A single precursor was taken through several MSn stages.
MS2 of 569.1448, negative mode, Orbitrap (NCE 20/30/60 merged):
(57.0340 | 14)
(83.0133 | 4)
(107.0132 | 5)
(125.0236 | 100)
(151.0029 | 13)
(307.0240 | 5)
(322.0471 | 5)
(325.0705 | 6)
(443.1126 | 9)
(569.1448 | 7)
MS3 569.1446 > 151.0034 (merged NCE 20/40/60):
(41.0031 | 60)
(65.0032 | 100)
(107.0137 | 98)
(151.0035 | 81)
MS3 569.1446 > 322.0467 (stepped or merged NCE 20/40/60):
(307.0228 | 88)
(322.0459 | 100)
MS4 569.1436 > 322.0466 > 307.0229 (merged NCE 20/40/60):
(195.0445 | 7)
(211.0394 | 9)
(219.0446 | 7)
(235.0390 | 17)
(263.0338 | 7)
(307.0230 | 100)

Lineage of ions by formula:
C32H25O10- -(C25H22O6)-> C7H3O4-
C32H25O10- -(C14H15O4)-> C18H10O6- -(CH3)-> C17H7O6-
adduct: [M-H]-
formula: C32H26O10
np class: Shikimates and Phenylpropanoids > Flavonoids
smiles: COc1ccc(C2Oc3cc(O)cc(O)c3C(=O)C2C2C(=O)c3c(O)cc(O)cc3OC2c2ccc(OC)cc2)cc1
name: (-)-CHAMAEJASMENIN B
main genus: Stellera
